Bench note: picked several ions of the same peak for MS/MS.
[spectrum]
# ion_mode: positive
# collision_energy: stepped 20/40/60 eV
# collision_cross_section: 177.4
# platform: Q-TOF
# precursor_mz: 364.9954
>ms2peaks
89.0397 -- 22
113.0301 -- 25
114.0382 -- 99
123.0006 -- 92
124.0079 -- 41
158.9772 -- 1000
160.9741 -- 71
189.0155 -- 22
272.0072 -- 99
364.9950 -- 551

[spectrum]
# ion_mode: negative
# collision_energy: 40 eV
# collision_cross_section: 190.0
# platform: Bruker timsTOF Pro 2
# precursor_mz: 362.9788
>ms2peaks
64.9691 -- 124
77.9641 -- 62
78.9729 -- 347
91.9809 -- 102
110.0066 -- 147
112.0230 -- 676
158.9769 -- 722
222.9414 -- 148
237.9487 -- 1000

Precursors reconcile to 363.9881 from 364.9954 as [M+H]+, 363.9861 from 362.9788 as [M-H]-.
formula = C13H14Cl2N2O2S2
fragments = from the [M-H]- precursor, 237.9487 C7H6Cl2NO2S-; 158.9769 C7H5Cl2-; 112.0230 C5H6NS-; 110.0066 C5H4NS-; 78.9729 HNO2S-
smiles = S(=O)(=O)(Cc1cc(Cl)cc(Cl)c1)NCCc1ncc(C)s1
